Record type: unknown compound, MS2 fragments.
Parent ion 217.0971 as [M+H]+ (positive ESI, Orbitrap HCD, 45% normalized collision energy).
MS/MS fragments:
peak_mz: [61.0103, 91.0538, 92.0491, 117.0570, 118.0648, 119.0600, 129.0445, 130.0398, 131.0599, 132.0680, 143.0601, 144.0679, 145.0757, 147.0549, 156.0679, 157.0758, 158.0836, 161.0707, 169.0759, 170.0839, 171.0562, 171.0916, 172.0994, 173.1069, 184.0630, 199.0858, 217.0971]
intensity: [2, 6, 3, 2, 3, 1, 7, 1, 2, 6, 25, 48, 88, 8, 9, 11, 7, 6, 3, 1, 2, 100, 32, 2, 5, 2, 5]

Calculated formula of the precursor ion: C12H13N2O2+. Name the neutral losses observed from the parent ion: CH2O2 (formic acid (or H2O + CO)) to 171.0916. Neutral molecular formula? C12H12N2O2. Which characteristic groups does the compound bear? carboxylic acid, benzene ring. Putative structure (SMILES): CC(Cc1cnc2ccccc2n1)C(=O)O.
